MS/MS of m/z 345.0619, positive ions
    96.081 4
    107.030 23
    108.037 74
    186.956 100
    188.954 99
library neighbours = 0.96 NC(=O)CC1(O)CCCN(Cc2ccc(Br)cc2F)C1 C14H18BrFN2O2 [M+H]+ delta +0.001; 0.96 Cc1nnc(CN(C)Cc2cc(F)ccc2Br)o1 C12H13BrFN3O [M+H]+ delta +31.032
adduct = [M+H]+
neutral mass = 344.0536
formula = C14H18BrFN2O2
fragments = 186.956 C7H5BrF+, 108.037 C7H5F+, 107.030 C7H4F+, 96.081 C6H10N+
smiles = NC(=O)CC1(O)CCCN(Cc2ccc(F)cc2Br)C1
instrument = Bruker timsTOF Pro 2
collision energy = 60 eV
ccs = 163.2
